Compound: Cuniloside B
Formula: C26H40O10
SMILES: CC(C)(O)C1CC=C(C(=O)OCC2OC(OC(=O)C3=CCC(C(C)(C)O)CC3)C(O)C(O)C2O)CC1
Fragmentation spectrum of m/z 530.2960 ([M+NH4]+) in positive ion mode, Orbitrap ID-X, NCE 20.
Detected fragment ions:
| peak_mz | rel_int |
| :--- | :--- |
| 81.070 | 8 |
| 121.101 | 5 |
| 127.039 | 3 |
| 139.112 | 4 |
| 145.050 | 3 |
| 149.096 | 44 |
| 167.107 | 72 |
| 293.139 | 11 |
| 311.149 | 100 |
| 329.160 | 72 |
